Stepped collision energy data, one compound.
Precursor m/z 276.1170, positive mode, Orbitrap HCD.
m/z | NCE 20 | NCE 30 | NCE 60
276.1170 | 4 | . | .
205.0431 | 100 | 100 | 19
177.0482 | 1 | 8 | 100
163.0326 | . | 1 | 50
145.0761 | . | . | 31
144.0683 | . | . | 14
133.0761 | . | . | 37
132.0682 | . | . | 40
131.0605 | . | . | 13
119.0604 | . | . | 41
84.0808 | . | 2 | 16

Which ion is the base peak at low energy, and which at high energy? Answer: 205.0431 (C10H9N2OS+) and 177.0482 (C9H9N2S+), respectively.
{"adduct": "[M+H]+", "fragments": "205.0431 C10H9N2OS+; 177.0482 C9H9N2S+; 163.0326 C8H7N2S+; 133.0761 C8H9N2+; 132.0682 C8H8N2+; 131.0605 C8H7N2+; 119.0604 C7H7N2+; 84.0808 C5H10N+", "formula": "C14H17N3OS", "smiles": "n1c(SCC(=O)N2CC(C)C2)n(C)c2ccccc12"}
